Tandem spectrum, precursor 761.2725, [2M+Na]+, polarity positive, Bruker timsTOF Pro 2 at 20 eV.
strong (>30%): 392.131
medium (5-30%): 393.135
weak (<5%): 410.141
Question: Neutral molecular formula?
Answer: C16H18F3N5O2
